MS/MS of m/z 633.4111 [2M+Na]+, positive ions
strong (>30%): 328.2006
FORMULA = C17H27N3O2
INSTRUMENT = Bruker timsTOF Pro 2
COLLISION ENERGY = 40 eV
CCS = 265.5
